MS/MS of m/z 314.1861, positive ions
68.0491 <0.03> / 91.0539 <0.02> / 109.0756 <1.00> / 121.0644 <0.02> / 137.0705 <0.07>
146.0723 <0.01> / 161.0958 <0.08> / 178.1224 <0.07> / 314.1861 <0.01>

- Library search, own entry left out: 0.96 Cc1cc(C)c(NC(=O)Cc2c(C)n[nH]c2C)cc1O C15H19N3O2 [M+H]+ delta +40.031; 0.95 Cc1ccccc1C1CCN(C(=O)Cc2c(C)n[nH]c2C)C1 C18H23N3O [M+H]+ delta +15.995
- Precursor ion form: [M+H]+
- Molecule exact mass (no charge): 313.1790
- Which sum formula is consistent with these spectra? C18H23N3O2
- Peak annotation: 161.0958 C11H13O+, 137.0705 C7H9N2O+, 109.0756 C6H9N2+
- Is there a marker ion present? 91.0539 = benzyl/tropylium
- Annotated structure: COc1ccc(C2CCN(C(=O)Cc3c(C)n[nH]c3C)C2)cc1
- Instrument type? Orbitrap ID-X
- Energy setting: 45% (normalized)
